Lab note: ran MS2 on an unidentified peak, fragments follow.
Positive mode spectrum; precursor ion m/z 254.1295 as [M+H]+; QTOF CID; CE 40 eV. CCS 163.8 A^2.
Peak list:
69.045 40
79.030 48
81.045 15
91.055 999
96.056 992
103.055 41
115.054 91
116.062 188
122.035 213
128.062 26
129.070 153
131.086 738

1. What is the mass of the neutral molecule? 253.1215
2. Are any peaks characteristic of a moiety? 91.055 = benzyl/tropylium
3. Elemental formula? C15H15N3O
4. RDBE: 10
5. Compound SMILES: c1(C(C(=O)Nc2cnccn2)C2CC2)ccccc1
